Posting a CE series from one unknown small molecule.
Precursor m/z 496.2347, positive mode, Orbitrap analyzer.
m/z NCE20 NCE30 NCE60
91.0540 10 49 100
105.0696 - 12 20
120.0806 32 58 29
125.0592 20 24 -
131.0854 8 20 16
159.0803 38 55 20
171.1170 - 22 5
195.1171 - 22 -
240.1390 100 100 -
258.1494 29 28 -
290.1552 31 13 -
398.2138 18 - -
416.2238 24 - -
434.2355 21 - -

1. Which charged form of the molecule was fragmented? [M+H]+
2. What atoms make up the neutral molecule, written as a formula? C28H33NO7
3. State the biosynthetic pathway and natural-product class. Alkaloids; Pseudoalkaloids; Cytochalasan alkaloids
4. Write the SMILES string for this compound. CC1CC=CC2C3OC3(C)C(C)C3C(Cc4ccccc4)NC(=O)C23OC(=O)OC=CC(C)(O)C1=O
